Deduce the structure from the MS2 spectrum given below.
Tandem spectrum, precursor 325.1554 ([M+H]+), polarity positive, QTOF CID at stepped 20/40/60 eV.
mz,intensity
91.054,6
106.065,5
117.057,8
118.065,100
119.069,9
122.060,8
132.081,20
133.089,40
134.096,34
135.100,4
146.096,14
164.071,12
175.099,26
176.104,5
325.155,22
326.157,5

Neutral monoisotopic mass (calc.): 324.1474. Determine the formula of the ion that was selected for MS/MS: C19H21N2O3+. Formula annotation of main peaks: 175.099 C11H13NO+, 134.096 C9H12N+, 133.089 C9H11N+, 132.081 C9H10N+, 118.065 C8H8N+. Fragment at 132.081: C9H10N+. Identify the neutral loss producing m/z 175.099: C8H8NO2. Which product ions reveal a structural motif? 91.054 = benzyl/tropylium. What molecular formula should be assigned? C19H20N2O3. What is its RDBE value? 11. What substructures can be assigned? amide; benzene ring. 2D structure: C(C)(=O)Nc1ccc(OCC(=O)N2c3ccccc3CC2C)cc1.
